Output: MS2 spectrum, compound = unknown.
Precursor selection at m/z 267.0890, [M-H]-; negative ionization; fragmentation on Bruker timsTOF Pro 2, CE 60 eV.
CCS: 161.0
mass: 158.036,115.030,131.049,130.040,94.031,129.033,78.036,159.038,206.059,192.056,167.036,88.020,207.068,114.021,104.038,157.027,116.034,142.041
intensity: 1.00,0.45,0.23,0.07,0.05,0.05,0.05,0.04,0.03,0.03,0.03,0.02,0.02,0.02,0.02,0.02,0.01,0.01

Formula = C14H12N4O2
Smiles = COc1ncccc1C(=O)Nc1cccc2[nH]cnc12
